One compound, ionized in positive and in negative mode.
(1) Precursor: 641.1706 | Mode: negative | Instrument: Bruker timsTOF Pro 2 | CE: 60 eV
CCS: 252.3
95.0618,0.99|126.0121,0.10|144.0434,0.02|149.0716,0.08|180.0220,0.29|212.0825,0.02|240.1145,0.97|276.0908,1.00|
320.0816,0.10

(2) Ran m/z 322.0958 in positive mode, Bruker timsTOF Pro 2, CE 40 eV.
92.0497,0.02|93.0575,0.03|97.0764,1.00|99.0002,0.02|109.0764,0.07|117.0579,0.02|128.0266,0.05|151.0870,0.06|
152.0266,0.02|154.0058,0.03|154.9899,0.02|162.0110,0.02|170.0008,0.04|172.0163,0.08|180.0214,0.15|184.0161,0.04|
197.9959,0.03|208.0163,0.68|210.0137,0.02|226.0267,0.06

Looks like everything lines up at 321.0889 from 641.1706 as [2M-H]-; 321.0885 from 322.0958 as [M+H]+ neutral.
FORMULA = C15H16ClN3O3
FRAGMENTS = from the [M+H]+ precursor, 208.0163 C10H7ClNO2+; 180.0214 C9H7ClNO+; 172.0163 C7H7ClNO2+; 109.0764 C6H9N2+; 97.0764 C5H9N2+
SMILES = Cc1cc(C)n(CCC(=O)Nc2cc(Cl)cc(C(=O)O)c2)n1
